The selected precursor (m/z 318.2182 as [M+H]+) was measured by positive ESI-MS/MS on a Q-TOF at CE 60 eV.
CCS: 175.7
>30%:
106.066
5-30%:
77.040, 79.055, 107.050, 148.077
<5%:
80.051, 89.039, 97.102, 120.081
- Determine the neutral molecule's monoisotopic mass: 317.2103
- Assign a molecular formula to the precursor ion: C18H28N3O2+
- Label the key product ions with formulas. 148.077 C9H10NO+, 107.050 C7H7O+, 106.066 C7H8N+, 79.055 C6H7+, 77.040 C6H5+
- What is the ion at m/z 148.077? C9H10NO+
- The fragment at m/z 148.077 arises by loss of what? C9H18N2O
- Which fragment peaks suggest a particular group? 77.040 = phenyl
- Best-fit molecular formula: C18H27N3O2
- Double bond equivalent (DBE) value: 7
- Substructure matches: amide; urea; benzene ring
- Proposed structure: CC(=O)Nc1cccc(CNC(=O)N(C)C2CCCCCC2)c1
